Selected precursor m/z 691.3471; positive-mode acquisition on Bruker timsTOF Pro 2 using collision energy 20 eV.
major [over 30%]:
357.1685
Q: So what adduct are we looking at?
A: [2M+Na]+
Q: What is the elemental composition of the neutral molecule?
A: C20H22N4O
Q: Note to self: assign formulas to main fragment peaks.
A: 357.1685 C20H22N4NaO+
